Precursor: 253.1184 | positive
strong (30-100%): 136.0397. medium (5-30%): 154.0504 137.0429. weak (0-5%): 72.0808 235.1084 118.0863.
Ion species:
[M+H]+
Monoisotopic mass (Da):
252.1110
Empirical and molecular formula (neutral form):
C12H16N2O4
Functional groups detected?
carboxylic acid, amide, pyridine
Annotation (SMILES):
CCCN(CC(=O)O)C(=O)c1ccc(C)[nH]c1=O
Which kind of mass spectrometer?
Bruker timsTOF Pro 2
Collision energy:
20 eV
CCS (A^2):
154.0
